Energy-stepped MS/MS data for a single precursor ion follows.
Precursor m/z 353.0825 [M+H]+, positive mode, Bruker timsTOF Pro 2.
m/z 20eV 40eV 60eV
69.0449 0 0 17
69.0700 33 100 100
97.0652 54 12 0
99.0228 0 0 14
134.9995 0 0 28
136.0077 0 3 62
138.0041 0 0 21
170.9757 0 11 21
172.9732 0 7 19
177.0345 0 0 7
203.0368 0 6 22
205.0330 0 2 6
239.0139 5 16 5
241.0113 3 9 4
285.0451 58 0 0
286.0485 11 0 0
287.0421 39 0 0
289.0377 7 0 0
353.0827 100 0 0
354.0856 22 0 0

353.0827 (C17H19Cl2N2O2+) dominates at low energy and 69.0700 (C5H9+) at high energy.
Annotated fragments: 285.0451 C14H15Cl2O2+; 239.0139 C11H9Cl2N2+; 203.0368 C11H8ClN2+; 170.9757 C8H5Cl2+; 136.0077 C8H5Cl+; 134.9995 C8H4Cl+; 97.0652 C6H9O+; 69.0700 C5H9+. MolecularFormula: C17H18Cl2N2O2. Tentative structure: O=C(OC(Cn1ccnc1)c1ccc(Cl)cc1Cl)C1CCCC1.
